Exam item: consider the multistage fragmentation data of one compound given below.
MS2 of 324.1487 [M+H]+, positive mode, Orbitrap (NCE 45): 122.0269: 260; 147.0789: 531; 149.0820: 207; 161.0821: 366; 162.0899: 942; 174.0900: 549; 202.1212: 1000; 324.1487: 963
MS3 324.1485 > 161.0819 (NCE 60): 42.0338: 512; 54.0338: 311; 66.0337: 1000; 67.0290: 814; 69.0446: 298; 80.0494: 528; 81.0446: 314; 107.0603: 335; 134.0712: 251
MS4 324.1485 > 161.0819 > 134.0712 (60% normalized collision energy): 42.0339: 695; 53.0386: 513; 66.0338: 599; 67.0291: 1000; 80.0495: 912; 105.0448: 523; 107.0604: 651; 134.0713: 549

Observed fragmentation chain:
C14H22N5O2S+ -(C6H13NO2S)-> C8H9N4+ -(CHN)-> C7H8N3+
1. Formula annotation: C14H21N5O2S
2. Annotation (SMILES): Cc1cc(N2CCCC(N(C)S(C)(=O)=O)C2)n2nccc2n1
